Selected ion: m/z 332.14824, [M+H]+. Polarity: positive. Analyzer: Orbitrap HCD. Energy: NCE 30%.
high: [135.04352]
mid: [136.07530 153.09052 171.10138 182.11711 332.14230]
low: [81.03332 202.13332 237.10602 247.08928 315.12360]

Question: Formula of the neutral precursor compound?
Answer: C18H21NO5
Question: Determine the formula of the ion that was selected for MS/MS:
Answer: C18H22NO5+
Question: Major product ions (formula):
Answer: 182.11711 C10H16NO2+, 153.09052 C9H13O2+, 135.04352 C8H7O2+
Question: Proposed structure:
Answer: CC12CCC(C(=O)NCc3ccc4c(c3)OCO4)(OC1=O)C2(C)C
